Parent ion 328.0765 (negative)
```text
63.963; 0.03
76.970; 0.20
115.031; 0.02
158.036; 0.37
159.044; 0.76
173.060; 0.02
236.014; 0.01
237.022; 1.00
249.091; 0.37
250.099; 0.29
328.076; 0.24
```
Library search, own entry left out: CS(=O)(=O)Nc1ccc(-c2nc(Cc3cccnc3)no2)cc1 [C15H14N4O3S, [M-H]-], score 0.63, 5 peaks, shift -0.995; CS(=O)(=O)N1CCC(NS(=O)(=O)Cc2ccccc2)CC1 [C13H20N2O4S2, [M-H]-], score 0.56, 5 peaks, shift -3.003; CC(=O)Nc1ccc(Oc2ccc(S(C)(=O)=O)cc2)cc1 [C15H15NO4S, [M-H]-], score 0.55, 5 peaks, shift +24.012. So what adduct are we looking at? [M-H]-. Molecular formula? C16H15N3O3S. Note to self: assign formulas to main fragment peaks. 249.091 C15H11N3O-; 237.022 C9H7N3O3S-; 158.036 C8H4N3O-. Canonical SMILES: c1ccccc1Cn1cnc2ccc(NS(C)(=O)=O)cc2c1=O. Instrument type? Orbitrap ID-X. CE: NCE 45.
